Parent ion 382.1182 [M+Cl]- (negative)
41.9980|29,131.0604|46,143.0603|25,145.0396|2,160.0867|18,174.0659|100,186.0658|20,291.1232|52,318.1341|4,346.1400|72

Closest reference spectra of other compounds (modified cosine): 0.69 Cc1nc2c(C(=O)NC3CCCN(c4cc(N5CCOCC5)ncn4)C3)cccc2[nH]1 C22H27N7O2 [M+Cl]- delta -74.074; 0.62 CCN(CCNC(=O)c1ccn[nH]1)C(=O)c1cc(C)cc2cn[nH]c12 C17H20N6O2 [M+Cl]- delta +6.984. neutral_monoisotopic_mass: 347.1495. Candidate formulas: C10H27ClN5O4P (-0.3 ppm), C18H17N7O (-1.9 ppm), C20H20F3NO (-2.6 ppm), C15H26FN3OS2 (-3.8 ppm); 29 CHNOPSFCl formulas within 5 ppm. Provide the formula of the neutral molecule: C18H17N7O. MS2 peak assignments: 346.1400 C18H16N7O-, 131.0604 C8H7N2-, 41.9980 CNO-. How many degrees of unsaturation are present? 14. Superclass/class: Phenylacetamides. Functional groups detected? amide; benzene ring; imidazole. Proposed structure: O=C(NCCc1nc2ccccc2[nH]1)C(c1ccccc1)n1cnnn1. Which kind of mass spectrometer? Orbitrap ID-X. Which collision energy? stepped or merged NCE 15/20/60.
